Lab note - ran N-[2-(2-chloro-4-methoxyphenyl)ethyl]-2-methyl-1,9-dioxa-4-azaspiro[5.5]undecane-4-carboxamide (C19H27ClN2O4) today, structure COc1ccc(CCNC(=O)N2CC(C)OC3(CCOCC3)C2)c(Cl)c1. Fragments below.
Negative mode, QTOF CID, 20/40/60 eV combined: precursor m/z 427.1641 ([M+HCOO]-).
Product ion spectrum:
mz, Int., ion
381.1605, 100, C19H26ClN2O4-
140.0022, 65, C7H5ClO-
183.9684, 12, 
160.0386, 9, C9H6NO2-
317.0216, 9, 
161.0452, 7, 
310.9791, 4, 
349.1355, 4, C18H22ClN2O3-
359.0667, 4, 
216.9993, 2, 
CCS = 197.1
